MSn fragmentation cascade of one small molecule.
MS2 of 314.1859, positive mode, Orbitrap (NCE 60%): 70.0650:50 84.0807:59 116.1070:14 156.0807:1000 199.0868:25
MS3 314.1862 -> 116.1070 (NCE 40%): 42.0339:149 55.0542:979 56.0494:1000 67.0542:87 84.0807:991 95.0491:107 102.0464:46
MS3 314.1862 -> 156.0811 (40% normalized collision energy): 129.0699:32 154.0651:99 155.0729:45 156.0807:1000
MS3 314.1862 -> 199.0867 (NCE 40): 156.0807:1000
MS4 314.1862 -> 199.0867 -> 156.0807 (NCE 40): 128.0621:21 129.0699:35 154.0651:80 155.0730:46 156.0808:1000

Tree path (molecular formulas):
C18H24N3O2+ -(C12H10N2O)-> C6H14NO+
C18H24N3O2+ -(C7H14N2O2)-> C11H10N+
C18H24N3O2+ -(C6H13NO)-> C12H11N2O+ -(CHNO)-> C11H10N+
{"adduct": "[M+H]+", "formula": "C18H23N3O2", "smiles": "COC1CCN(C(=O)NCCc2cccc3cccnc23)CC1"}
